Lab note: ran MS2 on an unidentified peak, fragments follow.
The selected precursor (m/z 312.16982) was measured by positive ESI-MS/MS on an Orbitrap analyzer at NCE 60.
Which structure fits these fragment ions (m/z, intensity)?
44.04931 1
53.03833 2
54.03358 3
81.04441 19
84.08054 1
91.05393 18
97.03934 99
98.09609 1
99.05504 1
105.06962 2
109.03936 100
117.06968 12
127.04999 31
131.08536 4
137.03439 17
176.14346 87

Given [M+H]+, one obtains M = 312.16982 - 1.0073 = 311.1625 Da.
My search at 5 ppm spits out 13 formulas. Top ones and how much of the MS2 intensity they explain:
C8H19F2N9O2 -1.4 ppm, 44%
C11H18FN9O +2.3 ppm, 66%
C18H21N3O2 -2.7 ppm, 100%
C9H23FN7O2P -3.0 ppm, 63%
Peak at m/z 137.03439: consistent with C6H5N2O2+ from C18H21N3O2, impossible for C11H18FN9O.
Of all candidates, C18H21N3O2 explains the product ions best (-2.7 ppm, RDBE 10).
Major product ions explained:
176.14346 C12H18N+, loss of C6H4N2O2
137.03439 C6H5N2O2+, loss of C12H17N
117.06968 C9H9+, loss of C9H13N3O2
109.03936 C5H5N2O+, loss of C13H17NO
97.03934 C4H5N2O+, loss of C14H17NO
91.05393 C7H7+, loss of C11H15N3O2; benzyl/tropylium
81.04441 C4H5N2+, loss of C14H17NO2
Annotated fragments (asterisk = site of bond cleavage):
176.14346 *N1CCC(Cc2ccccc2)CC1
137.03439 *C(=O)Cn1ncccc1=O
109.03936 *Cn1ncccc1=O
97.03934 *n1ncccc1=O
So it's O=C(Cn1ncccc1=O)N1CCC(Cc2ccccc2)CC1, which fits C18H21N3O2.
